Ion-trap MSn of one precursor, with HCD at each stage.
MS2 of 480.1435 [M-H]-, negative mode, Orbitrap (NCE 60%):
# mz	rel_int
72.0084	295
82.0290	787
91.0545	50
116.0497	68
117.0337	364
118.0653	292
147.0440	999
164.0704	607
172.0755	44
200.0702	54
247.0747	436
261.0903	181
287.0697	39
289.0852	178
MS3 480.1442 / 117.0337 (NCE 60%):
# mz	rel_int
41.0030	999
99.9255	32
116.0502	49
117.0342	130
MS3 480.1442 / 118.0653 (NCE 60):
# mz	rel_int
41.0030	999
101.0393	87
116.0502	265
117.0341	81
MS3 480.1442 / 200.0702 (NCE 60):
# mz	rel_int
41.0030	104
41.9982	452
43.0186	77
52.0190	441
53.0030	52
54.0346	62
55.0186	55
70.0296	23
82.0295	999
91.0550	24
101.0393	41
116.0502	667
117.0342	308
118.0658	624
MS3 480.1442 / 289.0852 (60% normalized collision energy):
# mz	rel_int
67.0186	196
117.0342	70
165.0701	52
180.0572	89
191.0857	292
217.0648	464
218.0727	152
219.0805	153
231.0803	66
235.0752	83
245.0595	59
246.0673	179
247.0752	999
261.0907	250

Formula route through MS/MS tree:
C29H22NO6-, minus C21H14O6 gives C8H8N-
C29H22NO6-, minus C10H9NO3 gives C19H13O3-
Formula	C29H23NO6
Class	Organic acids and derivatives > Carboxylic acids and derivatives
Name	EiM07-29223
Smiles	Cc1c(CC(=O)NC(Cc2ccccc2)C(=O)O)c(=O)oc2cc3occ(-c4ccccc4)c3cc12
